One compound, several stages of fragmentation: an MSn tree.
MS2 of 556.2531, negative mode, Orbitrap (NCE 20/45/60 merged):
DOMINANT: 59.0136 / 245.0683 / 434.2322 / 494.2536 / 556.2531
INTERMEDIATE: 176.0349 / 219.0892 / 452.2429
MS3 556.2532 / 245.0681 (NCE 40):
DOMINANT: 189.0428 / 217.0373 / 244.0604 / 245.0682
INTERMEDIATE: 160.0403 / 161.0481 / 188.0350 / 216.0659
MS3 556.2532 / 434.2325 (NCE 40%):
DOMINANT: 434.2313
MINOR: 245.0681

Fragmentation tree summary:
C30H38NO9-, minus C3H6O5 gives C27H32NO4-
adduct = [M-H]-
formula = C30H39NO9
smiles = CC(=O)OC1CCC2(C)C(CCC(C)C23Cc2c(O)cc4c(c2O3)CN(C(CCC(=O)O)C(=O)O)C4=O)C1(C)C
